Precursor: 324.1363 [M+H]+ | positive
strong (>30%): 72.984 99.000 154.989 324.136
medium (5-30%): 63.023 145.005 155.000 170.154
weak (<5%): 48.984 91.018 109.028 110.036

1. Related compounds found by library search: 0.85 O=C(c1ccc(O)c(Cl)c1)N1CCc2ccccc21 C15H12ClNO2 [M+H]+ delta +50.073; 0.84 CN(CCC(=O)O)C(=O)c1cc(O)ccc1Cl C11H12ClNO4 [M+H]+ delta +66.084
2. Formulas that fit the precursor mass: C17H22ClNO3 (+0.6 ppm), C15H24ClF2NS (+1.3 ppm), C14H23ClFNO4 (-2.9 ppm), C13H23F2N3S2 (-3.5 ppm), C12H22ClF4NO2 (+4.7 ppm); 22 CHNOPSFCl formulas within 5 ppm
3. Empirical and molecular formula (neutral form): C17H22ClNO3
4. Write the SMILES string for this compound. O=C(c1ccc(O)c(Cl)c1)N1CCC(C2CCOCC2)CC1
5. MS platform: Orbitrap ID-X, MSn scans merged into one pseudo-MS2
6. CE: merged NCE 20/40/45/60
